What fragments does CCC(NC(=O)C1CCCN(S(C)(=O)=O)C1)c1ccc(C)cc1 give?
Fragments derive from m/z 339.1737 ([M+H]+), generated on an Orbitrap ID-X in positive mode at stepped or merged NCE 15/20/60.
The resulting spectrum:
84.0806, Intensität 0.09 [C5H10N+]
105.0697, Intensität 1.00 [C8H9+]
133.1010, Intensität 0.71 [C10H13+]
162.0585, Intensität 0.08 [C6H12NO2S+]
207.0801, Intensität 0.39
208.0641, Intensität 0.12
